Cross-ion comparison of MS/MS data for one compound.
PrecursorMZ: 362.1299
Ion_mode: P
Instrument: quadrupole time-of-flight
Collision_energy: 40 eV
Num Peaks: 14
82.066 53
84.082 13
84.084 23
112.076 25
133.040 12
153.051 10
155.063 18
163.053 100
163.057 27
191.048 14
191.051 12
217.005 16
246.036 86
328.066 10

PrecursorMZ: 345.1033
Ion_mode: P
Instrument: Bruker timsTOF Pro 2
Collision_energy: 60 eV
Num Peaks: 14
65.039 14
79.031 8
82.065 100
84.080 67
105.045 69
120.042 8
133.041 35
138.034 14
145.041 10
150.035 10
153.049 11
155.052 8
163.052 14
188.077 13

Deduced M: 344.0961 from 362.1299 as [M+NH4]+; 344.0960 from 345.1033 as [M+H]+.
{"formula": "C13H17FN4O4S", "fragments": "from the [M+H]+ precursor, 150.035 C8H5FNO+, 84.080 C5H10N+, 82.065 C5H8N+, 65.039 C5H5+", "smiles": "NC(=O)c1cc(NC(=O)C2CCN(S(N)(=O)=O)CC2)ccc1F"}
